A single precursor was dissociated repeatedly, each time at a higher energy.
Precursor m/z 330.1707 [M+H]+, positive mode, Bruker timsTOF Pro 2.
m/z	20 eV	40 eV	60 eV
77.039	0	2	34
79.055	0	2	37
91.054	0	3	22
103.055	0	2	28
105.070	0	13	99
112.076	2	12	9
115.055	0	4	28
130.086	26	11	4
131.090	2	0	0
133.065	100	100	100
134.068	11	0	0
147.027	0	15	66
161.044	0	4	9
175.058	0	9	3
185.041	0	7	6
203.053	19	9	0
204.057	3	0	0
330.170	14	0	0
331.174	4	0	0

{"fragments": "133.065 C9H9O+; 130.086 C6H12NO2+; 115.055 C9H7+; 112.076 C6H10NO+; 105.070 C8H9+; 103.055 C8H7+; 91.054 C7H7+; 79.055 C6H7+", "formula": "C19H23NO4", "smiles": "O=C(O)C1CC2CCCCC2N1C(=O)C1OCCc2ccccc21"}
